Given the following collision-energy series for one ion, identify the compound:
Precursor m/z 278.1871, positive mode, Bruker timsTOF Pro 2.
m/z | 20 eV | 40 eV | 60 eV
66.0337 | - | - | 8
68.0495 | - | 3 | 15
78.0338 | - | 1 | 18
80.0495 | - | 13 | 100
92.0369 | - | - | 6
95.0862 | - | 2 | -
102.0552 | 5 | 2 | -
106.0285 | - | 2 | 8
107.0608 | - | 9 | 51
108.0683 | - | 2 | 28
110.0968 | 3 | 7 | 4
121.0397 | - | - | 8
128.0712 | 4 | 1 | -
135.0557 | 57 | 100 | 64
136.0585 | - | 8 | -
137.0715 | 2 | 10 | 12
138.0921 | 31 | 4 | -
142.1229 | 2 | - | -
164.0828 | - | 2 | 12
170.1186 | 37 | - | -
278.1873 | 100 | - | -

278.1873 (C15H24N3O2+) dominates at low energy and 80.0495 (C5H6N+) at high energy.
1. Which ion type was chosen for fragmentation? [M+H]+
2. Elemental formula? C15H23N3O2
3. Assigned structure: CNc1ccc(C(=O)N2CCCCC(COC)C2)cn1
